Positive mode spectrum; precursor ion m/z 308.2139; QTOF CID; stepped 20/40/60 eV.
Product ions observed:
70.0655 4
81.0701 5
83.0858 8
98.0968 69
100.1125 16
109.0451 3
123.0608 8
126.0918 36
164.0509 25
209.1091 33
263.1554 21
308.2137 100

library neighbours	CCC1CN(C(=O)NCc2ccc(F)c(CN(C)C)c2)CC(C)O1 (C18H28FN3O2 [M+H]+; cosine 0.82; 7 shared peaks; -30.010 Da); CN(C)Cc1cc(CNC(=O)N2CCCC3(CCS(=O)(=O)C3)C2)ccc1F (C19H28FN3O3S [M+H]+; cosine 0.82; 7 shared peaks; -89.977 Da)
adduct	[M+H]+
candidate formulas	C19H30ClN (-0.2 ppm), C17H26FN3O (+2.1 ppm), C9H25N9O3 (-4.6 ppm), C14H30FN3OS (-8.9 ppm); 11 CHNOPSFCl formulas within 10 ppm
formula	C17H26FN3O
diagnostic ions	109.0451 = fluorobenzyl
groups	tertiary amine; urea; benzene ring; piperidine; aryl fluoride
smiles	c1c(CNC(=O)N2CCCCC2C)ccc(F)c1CN(C)C
